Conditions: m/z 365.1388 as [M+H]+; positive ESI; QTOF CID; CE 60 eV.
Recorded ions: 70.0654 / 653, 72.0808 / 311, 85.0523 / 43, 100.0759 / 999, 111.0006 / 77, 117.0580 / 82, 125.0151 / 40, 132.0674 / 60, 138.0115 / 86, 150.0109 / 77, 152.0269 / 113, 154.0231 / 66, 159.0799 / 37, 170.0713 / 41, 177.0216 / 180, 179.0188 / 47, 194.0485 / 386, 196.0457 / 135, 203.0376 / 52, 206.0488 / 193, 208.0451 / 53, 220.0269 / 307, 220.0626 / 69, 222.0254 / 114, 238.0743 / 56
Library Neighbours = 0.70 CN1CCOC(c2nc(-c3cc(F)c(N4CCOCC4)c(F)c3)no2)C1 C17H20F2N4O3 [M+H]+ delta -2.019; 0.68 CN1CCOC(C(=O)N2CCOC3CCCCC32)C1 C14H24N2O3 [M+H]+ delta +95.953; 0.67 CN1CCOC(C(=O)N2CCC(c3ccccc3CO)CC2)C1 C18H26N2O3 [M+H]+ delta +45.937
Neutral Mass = 364.1302
Formula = C17H21ClN4O3
Precursor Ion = C17H22ClN4O3+
Fragments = 206.0488 C10H9ClN3+, 194.0485 C9H9ClN3+, 100.0759 C5H10NO+, 72.0808 C4H10N+, 70.0654 C4H8N+
Groups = amide, alcohol, tertiary amine, benzene ring, morpholine, pyrazole, aryl chloride
Smiles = CN1CCOC(C(=O)Nc2cc(-c3ccc(Cl)cc3)nn2CCO)C1
Name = N-[3-(4-chlorophenyl)-1-(2-hydroxyethyl)-1H-pyrazol-5-yl]-4-methylmorpholine-2-carboxamide
